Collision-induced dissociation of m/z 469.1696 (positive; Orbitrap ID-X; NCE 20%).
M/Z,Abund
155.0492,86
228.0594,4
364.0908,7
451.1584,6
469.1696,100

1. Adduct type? [M+H]+
2. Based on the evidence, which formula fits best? C27H24N4O2S
3. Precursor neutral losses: H2O (water) to 451.1584
4. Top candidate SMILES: O=C(Nc1ccccc1-c1cn2c(CN3CCC(O)C3)csc2n1)c1ccc2ccccc2c1
